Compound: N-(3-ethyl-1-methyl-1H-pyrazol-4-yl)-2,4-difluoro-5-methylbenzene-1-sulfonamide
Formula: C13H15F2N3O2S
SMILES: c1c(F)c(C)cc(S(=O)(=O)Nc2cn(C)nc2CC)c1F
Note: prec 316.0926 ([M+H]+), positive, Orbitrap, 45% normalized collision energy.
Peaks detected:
strong (>30%): 125.0952 124.0874 84.0685 70.0527
medium (5-30%): 110.0718 69.0449 56.0496 42.0340
